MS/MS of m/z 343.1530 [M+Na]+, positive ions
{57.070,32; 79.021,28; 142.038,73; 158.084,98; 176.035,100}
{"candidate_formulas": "C19H20N4O (+0.2 ppm), C11H22ClFN8 (-0.7 ppm), C11H21F5N4O (+0.7 ppm), C13H25ClF4N2 (-1.4 ppm), C9H18F2N10O (+1.5 ppm); 14 CHNOPSFCl formulas within 5 ppm", "formula": "C19H20N4O", "diagnostic_ions": "57.070 = butyl cation", "smiles": "O=C(NCC1(Cc2ccccc2)CCC1)c1nccn2ccnc12", "instrument": "Orbitrap ID-X", "collision_energy": "60% (normalized)"}
